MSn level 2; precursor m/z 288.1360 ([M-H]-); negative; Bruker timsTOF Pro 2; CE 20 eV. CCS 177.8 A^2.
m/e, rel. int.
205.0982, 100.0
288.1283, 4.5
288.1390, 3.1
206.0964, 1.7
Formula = C15H19N3O3
Smiles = c1cc(O)cc(C(=O)N2CCN(C(=O)NC3CC3)CC2)c1
Name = N-cyclopropyl-4-(3-hydroxybenzoyl)piperazine-1-carboxamide
